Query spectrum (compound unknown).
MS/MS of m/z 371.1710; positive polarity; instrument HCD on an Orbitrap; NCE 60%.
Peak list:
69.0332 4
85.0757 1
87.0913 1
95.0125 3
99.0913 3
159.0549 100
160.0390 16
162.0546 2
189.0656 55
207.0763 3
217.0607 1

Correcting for [M+H]+, the parent compound comes out at 371.1710 - 1.0073 = 370.1637 Da.
There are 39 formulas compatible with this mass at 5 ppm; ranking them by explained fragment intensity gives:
C19H22N4O4 -1.0 ppm, 100%
C14H23ClN8O2 +1.3 ppm, 100%
C13H23N8O3P +1.8 ppm, 100%
C12H22N10O2S -2.9 ppm, 100%
C12H19FN10O3 +3.1 ppm, 100%
Rather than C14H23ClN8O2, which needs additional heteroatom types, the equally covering C19H22N4O4 is selected (-1.0 ppm, RDBE 11).
Key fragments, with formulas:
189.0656 C10H9N2O2+, loss of C9H14N2O2
160.0390 C9H6NO2+, loss of C10H17N3O2
159.0549 C9H7N2O+, loss of C10H16N2O3
69.0332 C4H5O+, loss of C15H18N4O3
Portions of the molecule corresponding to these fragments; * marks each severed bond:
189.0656 *Cn1cnc2cc(OC)ccc2c1=O
159.0549 *Cn1cnc2cc(*)ccc2c1=O
69.0332 *C(=O)C1CC1
Best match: 3-[2-(4-cyclopropanecarbonylpiperazin-1-yl)-2-oxoethyl]-7-methoxy-3,4-dihydroquinazolin-4-one (C19H22N4O4), SMILES COc1ccc2c(=O)n(CC(=O)N3CCN(C(=O)C4CC4)CC3)cnc2c1
